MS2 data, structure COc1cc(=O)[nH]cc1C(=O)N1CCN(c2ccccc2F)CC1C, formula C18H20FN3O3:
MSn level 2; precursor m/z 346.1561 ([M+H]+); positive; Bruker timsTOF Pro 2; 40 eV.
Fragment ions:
- 30-100%: 154.0509 [C7H8NO3+],152.0350 [C7H6NO3+]
- 5-30%: 346.1562 [C18H21FN3O3+],195.1301 [C11H16FN2+],193.1144 [C11H14FN2+],178.0951,165.0841 [C9H10FN2+],152.0879 [C9H11FN+],150.0726 [C9H9FN+],136.0402,125.0238,122.0408 [C7H5FN+]
CCS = 187.6
